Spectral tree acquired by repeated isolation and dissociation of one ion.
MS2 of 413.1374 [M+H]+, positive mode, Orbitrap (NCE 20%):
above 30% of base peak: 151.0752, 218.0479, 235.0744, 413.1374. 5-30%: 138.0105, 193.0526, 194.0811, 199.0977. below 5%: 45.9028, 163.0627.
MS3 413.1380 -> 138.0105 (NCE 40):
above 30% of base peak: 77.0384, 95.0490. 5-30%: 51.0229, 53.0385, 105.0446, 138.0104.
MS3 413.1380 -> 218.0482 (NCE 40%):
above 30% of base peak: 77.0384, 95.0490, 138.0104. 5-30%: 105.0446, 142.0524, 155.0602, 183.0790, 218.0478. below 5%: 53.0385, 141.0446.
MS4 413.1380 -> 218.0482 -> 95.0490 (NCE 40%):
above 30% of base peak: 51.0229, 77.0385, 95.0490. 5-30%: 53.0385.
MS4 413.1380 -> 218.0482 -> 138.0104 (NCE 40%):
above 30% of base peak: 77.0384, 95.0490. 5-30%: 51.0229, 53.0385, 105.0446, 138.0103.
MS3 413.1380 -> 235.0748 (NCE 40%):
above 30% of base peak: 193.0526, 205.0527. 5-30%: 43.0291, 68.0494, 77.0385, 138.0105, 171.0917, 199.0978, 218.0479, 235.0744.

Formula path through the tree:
C21H22ClN4O3+ -(C10H13NO3)-> C11H9ClN3+
C21H22ClN4O3+ -(C10H10O3)-> C11H12ClN4+
Question: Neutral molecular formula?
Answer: C21H21ClN4O3
Question: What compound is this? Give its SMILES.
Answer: COc1ccc(CC(=O)NN=Cc2c(C)nn(-c3ccccc3)c2Cl)cc1OC
